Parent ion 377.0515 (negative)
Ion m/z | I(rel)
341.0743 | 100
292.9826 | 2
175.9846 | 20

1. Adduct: [M+Cl]-
2. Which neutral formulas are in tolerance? C13H18N4O3S2 (+0.2 ppm), C15H13F3N2O4 (-1.9 ppm), C13H16ClFN6S (-2.6 ppm), C12H22O7S2 (+4.1 ppm), C8H19ClF3N4O3P (-4.2 ppm); 51 CHNOPSFCl formulas within 5 ppm
3. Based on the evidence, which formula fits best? C13H18N4O3S2
4. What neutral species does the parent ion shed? ClH (hydrogen chloride) to 341.0743
5. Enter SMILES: O=S(N)(=O)c1cc(C)c(C(=O)NCCCn2ccnc2C)s1
6. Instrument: Orbitrap ID-X
7. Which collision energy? 20% (normalized)
